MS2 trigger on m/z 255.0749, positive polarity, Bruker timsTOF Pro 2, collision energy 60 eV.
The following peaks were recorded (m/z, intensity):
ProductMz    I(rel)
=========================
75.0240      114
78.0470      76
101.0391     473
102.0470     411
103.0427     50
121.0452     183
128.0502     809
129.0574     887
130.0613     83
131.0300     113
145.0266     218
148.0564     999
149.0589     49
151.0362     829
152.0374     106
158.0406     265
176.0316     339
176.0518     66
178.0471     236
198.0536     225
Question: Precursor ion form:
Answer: [M+H]+
Question: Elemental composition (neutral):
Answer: C12H9F3N2O
Question: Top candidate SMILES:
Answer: CNC(=O)c1cnc2ccccc2c1C(F)(F)F
